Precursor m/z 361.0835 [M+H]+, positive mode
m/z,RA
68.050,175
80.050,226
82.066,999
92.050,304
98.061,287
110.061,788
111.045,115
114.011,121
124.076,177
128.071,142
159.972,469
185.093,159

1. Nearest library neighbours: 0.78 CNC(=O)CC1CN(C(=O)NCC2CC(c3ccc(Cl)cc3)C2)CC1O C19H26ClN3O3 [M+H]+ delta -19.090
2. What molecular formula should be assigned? C14H18Cl2N4O3
3. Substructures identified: amide, alcohol, urea, pyridine, pyrrolidine, aryl chloride
4. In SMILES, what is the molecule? CNC(=O)CC1CN(C(=O)NCc2c(Cl)cncc2Cl)CC1O
5. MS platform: Bruker timsTOF Pro 2
6. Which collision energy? 60 eV
7. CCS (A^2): 178.2
